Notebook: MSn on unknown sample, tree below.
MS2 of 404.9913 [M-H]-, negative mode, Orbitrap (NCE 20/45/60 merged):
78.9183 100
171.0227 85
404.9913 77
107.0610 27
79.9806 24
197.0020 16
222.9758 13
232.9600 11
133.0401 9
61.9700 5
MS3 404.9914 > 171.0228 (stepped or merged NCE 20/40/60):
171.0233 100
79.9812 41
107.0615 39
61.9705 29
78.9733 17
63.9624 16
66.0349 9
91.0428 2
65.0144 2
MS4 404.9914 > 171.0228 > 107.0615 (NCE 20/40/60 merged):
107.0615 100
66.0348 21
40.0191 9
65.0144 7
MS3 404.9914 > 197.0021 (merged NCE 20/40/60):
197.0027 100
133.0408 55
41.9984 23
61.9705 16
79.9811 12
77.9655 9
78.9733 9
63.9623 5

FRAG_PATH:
C17H14BrN2O3S- -(C11H7BrO)-> C6H7N2O2S-
C17H14BrN2O3S- -(C10H9Br)-> C7H5N2O3S-
Question: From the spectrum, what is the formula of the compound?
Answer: C17H15BrN2O3S
Question: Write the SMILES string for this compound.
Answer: NS(=O)(=O)c1cccc(NC(=O)C2C3Cc4c(Br)cccc4C32)c1
